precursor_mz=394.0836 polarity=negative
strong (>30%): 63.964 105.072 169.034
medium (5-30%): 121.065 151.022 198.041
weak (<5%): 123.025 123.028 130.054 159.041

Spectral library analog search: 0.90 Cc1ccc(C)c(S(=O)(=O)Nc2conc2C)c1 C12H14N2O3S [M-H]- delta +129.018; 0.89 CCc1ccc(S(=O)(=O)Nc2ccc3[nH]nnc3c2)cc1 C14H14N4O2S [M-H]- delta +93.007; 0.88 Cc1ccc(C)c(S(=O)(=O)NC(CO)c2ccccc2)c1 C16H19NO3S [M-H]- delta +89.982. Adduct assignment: [M-H]-. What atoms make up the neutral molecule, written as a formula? C18H16F3N3O2S. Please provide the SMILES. Cc1ccc(C)c(S(=O)(=O)Nc2cnn(-c3ccccc3)c2C(F)(F)F)c1. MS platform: Bruker timsTOF Pro 2. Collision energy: 60 eV. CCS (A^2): 185.9.
